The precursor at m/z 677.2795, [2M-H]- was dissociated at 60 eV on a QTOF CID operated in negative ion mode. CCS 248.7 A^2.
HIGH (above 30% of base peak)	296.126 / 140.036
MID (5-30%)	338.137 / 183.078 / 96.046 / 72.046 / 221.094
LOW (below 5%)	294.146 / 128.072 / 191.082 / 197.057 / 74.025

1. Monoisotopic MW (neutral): 339.1430
2. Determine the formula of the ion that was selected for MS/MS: C30H41N6O12-
3. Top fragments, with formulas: 338.137 C15H20N3O6-, 296.126 C13H18N3O5-, 140.036 C6H6NO3-
4. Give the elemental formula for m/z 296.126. C13H18N3O5-
5. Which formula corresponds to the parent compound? C15H21N3O6
6. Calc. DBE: 7
7. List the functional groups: carboxylic acid, amide, morpholine
8. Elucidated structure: CC(=O)N(CC(=O)O)CC1CN(C(=O)c2c(C)noc2C)CCO1
